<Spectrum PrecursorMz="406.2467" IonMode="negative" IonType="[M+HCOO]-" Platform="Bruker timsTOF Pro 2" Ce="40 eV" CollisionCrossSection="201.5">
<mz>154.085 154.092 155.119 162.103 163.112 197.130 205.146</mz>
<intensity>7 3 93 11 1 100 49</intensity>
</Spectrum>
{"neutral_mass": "361.2478", "precursor_ion": "C20H32N5O4-", "fragments": "205.146 C11H17N4-, 197.130 C10H17N2O2-, 162.103 C9H12N3-, 155.119 C8H15N2O-", "formula": "C19H31N5O2", "smiles": "CCC(C)C(NC(C)=O)C(=O)N1CCn2c(C3CCCC3)nnc2C1C"}
